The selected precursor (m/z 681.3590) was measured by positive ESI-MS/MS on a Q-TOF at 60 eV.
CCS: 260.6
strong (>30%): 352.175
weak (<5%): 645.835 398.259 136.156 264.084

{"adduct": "[2M+Na]+", "neutral_mass": "329.1852", "formula": "C17H23N5O2", "fragments": "352.175 C17H23N5NaO2+"}
